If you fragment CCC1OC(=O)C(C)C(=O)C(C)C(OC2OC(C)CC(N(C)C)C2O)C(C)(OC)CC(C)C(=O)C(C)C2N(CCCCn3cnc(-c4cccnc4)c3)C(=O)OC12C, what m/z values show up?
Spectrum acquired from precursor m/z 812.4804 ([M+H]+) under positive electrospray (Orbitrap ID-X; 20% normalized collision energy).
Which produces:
116.1065 -- 1.00; 158.1170 -- 0.48; 655.3668 -- 0.17
